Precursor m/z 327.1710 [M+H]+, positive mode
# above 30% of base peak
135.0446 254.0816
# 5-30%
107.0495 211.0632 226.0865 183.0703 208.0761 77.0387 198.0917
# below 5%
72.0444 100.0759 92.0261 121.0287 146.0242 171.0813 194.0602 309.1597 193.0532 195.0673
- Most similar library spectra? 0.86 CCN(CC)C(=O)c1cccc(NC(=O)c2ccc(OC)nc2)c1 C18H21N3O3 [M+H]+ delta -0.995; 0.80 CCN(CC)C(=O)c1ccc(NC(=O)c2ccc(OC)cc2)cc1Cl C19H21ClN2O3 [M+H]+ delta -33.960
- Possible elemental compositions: C10H24FN6O3P (+1.7 ppm), C19H22N2O3 (+2.1 ppm), C16H26ClF3O (+4.0 ppm), C14H28FO5P (-6.5 ppm); 39 CHNOPSFCl formulas within 10 ppm
- What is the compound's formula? C19H22N2O3
- Assign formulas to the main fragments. 254.0816 C15H12NO3+, 226.0865 C14H12NO2+, 211.0632 C13H9NO2+, 208.0761 C14H10NO+, 198.0917 C13H12NO+, 135.0446 C8H7O2+, 107.0495 C7H7O+, 77.0387 C6H5+
- Compute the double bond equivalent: 10
- Please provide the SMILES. CCN(CC)C(=O)c1cccc(NC(=O)c2ccccc2OC)c1
- What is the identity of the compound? N,N-diethyl-3-(2-methoxybenzamido)benzamide
- MS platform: Bruker timsTOF Pro 2
- Collision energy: 40 eV
- Collision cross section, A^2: 185.8
